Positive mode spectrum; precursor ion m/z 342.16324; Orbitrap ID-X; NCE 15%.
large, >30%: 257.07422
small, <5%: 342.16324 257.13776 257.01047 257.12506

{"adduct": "[M+H]+", "neutral_mass": "341.1562", "candidate_formulas": "C19H23N3OS (-0.6 ppm), C16H21F2N3O3 (+2.5 ppm), C13H26Cl2FN5 (+3.0 ppm), C12H20FN9S (+3.9 ppm); 19 CHNOPSFCl formulas within 5 ppm", "formula": "C19H23N3OS", "fragments": "257.07422 C14H13N2OS+", "neutral_losses": "C5H11N (piperidine) to 257.07422", "rdbe": "10", "groups": "amide; thioether; benzene ring; piperidine", "smiles": "Cc1ccc(-c2ccc(SCC(=O)N3CCCCC3)nn2)c(C)c1"}
